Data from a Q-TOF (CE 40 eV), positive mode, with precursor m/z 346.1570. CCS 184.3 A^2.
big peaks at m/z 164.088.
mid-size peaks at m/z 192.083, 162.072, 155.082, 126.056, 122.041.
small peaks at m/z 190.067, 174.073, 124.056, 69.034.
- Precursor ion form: [M+H]+
- Formula: C18H20FN3O3
- Proposed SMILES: O=C(C1CCN(c2ccccc2F)C1)N1CC(c2cc(CO)on2)C1
